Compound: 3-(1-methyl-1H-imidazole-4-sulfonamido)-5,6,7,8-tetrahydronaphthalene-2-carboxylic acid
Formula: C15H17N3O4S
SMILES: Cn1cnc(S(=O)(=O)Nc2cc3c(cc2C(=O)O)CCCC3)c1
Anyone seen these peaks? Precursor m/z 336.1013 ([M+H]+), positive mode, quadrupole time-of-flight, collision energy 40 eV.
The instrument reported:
(82.0529,10.5%)(C4H6N2+) (173.0844,36.9%)(C11H11NO+) (185.1077,35.1%) (186.0924,6.3%) (191.0947,14.3%)(C11H13NO2+) (199.1239,11.2%) (200.1073,7.6%) (212.0831,49.7%) (213.0950,24.9%) (226.0985,26.8%) (227.1184,13.3%) (238.0979,9.5%) (239.1056,7.8%) (252.1134,7.3%) (254.1298,100.0%) (318.0915,31.0%)(C15H16N3O3S+)
